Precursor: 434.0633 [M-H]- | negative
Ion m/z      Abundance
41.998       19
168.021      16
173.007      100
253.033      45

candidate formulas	C21H19ClFNO4S (-0.4 ppm), C21H13N3O8 (+0.7 ppm), C24H18ClNO3S (+2.3 ppm), C17H18ClF3N3O3P (-4.7 ppm); 141 CHNOPSFCl formulas within 5 ppm
formula	C21H19ClFNO4S
fragments	168.021 C8H7ClNO-, 41.998 CNO-
diagnostic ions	41.998 = cyanate
smiles	Cc1cc(S(=O)(=O)C(CNC(=O)Cc2ccc(Cl)cc2)c2ccco2)ccc1F
instrument	Orbitrap ID-X
collision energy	NCE 20%
